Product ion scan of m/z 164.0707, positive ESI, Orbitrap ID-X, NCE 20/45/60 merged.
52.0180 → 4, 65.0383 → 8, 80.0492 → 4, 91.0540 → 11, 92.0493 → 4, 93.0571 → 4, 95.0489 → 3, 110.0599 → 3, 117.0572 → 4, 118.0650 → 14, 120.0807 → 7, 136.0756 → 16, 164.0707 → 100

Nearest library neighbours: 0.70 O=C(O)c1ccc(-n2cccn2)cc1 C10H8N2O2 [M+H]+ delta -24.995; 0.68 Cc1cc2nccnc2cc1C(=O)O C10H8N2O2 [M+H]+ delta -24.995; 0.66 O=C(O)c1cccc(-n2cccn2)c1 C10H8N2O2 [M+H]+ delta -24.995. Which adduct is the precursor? [M+H]+. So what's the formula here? C9H9NO2. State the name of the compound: 5-cyclopropylnicotinic acid. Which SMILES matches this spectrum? O=C(O)c1cncc(C2CC2)c1.
